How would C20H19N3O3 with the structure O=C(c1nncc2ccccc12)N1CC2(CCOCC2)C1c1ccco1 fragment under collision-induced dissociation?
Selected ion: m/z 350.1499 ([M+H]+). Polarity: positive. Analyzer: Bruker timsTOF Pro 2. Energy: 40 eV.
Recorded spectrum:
91.0544;2 C7H7+,102.0343;4 C7H4N+,119.0499;6 C8H7O+,129.0454;71 C8H5N2+,131.0865;3 C10H11+,133.0655;4 C9H9O+,143.0620;2,147.0818;4 C10H11O+,157.0404;27 C9H5N2O+,175.0511;2,177.0915;7 C11H13O2+,186.0670;100 C10H8N3O+
Collision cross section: 180.8
